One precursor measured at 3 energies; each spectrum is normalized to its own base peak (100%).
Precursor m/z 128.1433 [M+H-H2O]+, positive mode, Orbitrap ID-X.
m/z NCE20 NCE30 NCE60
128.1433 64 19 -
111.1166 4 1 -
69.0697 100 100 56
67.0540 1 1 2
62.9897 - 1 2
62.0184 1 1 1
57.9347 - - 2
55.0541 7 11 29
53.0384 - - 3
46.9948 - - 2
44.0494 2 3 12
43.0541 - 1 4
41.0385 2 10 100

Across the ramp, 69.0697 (C5H9+) is the base peak at the low end and 41.0385 (C3H5+) at the high end.
{"fragments": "69.0697 C5H9+; 55.0541 C4H7+; 44.0494 C2H6N+; 41.0385 C3H5+", "formula": "C8H19NO", "class": "Alcohols and polyols", "smiles": "CC(N)CCCC(C)(C)O"}
